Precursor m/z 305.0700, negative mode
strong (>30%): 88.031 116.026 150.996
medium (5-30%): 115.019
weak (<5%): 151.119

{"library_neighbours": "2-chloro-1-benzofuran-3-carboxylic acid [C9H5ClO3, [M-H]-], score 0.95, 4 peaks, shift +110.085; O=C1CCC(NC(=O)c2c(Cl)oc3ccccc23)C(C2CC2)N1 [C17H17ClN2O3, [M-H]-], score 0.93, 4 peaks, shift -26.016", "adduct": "[M-H]-", "neutral_mass": "306.0771", "formula": "C15H15ClN2O3", "fragments": "150.996 C8H4ClO-, 115.019 C8H3O-, 88.031 C7H4-", "rdbe": "9", "smiles": "CC1NC(=O)CCC1NC(=O)c1c(Cl)oc2ccccc12", "instrument": "Bruker timsTOF Pro 2", "collision_energy": "60 eV", "ccs": "170.0"}
